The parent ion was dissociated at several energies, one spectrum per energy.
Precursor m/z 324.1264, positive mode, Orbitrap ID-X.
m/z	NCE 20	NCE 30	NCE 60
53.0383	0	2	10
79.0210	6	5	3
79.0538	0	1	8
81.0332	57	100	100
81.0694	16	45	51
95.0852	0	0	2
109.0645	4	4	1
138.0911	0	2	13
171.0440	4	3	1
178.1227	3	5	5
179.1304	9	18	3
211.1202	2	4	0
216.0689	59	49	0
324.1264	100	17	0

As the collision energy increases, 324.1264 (C16H22NO4S+) gives way to 81.0332 (C5H5O+) as the dominant ion.
State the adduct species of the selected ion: [M+H]+
Annotate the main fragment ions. 216.0689 C9H14NO3S+, 179.1304 C11H17NO+, 138.0911 C8H12NO+, 81.0694 C6H9+, 81.0332 C5H5O+, 53.0383 C4H5+
Top-ranked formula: C16H21NO4S
Putative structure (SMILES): O=C(C1CC=CCC1)N1CCC(S(=O)(=O)Cc2ccco2)C1
